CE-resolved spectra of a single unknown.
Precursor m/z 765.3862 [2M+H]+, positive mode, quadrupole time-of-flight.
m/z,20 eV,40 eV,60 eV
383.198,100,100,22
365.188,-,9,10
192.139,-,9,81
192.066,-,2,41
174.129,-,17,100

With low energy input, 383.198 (C22H27N2O4+) is the prominent product ion; with high energy input, 174.129 (C12H16N+) is.
fragments: 383.198 C22H27N2O4+, 192.139 C12H18NO+, 192.066 C10H10NO3+, 174.129 C12H16N+
formula: C22H26N2O4
smiles: CCC(=O)Nc1ccc(O)c(C(=O)N2CCCC(CO)(c3ccccc3)C2)c1
